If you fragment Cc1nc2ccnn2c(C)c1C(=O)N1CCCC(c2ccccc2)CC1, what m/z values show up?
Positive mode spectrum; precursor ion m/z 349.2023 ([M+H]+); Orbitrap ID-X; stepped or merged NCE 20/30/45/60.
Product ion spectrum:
80.0491 : 9, 91.0539 : 8, 108.0553 : 6, 146.0711 : 24, 172.0868 : 6, 174.0662 : 100, 176.1433 : 23, 349.2017 : 37
